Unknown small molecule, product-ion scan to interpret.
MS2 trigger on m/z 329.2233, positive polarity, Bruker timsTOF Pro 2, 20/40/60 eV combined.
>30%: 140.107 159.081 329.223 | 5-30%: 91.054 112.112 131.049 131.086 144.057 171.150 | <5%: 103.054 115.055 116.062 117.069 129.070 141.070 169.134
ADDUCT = [M+H]+
FORMULA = C20H28N2O2
SMILES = CCc1oc2ccccc2c1CN(C)C(=O)C1(C)CCN(C)CC1
